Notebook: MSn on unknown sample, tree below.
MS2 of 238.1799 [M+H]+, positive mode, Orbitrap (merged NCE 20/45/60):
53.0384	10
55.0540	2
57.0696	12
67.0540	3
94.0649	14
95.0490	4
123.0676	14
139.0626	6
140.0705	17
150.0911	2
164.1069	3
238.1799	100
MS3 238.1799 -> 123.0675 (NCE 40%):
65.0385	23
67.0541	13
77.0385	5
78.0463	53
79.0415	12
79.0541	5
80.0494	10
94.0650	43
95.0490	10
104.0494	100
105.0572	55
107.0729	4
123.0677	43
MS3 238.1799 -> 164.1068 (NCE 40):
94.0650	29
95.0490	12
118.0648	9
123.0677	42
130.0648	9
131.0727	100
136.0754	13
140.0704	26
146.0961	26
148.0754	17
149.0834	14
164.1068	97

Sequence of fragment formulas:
C14H24NO2+ -(C7H15O)-> C7H9NO+
C14H24NO2+ -(C4H10O)-> C10H14NO+
{"formula": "C14H23NO2", "class": "Organoheterocyclic compounds > Pyridines and derivatives > Hydropyridines", "smiles": "Cc1cc(CC(C)CC(C)(C)C)n(O)c(=O)c1", "name": "Piroctone"}
